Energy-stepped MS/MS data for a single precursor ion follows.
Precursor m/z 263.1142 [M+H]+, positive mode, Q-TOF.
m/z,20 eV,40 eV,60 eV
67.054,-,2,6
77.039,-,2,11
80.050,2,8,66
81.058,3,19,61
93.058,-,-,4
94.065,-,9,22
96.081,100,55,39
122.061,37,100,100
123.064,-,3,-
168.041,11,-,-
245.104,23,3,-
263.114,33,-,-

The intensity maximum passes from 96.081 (C6H10N+) at low energy to 122.061 (C7H8NO+) at high energy.
1. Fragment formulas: 245.104 C12H13N4O2+; 168.041 C6H6N3O3+; 122.061 C7H8NO+; 96.081 C6H10N+; 94.065 C6H8N+; 81.058 C5H7N+; 80.050 C5H6N+; 77.039 C6H5+
2. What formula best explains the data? C12H14N4O3
3. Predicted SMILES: Cc1ccc(C(=O)Nc2ccn(CC(=O)O)n2)n1C
